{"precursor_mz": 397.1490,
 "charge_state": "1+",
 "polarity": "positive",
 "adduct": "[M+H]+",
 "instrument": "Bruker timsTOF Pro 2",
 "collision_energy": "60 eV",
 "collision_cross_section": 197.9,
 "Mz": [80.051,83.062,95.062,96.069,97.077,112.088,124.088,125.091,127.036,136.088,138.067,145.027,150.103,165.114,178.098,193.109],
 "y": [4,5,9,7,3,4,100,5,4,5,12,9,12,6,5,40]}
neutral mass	396.1409
candidate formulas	C18H19F3N4O3 (+2.0 ppm), C14H15F3N10O (+8.8 ppm), C16H27ClFN2O4P (+9.1 ppm); 149 CHNOPSFCl formulas within 10 ppm
formula	C18H19F3N4O3
fragments	165.114 C8H13N4+, 145.027 C7H4F3+, 112.088 C5H10N3+, 96.069 C5H8N2+, 83.062 C4H7N2+
rdbe	10
smiles	Cc1cc(N2CCC(NC(=O)COc3ccc(C(F)(F)F)cc3)C2=O)n(C)n1
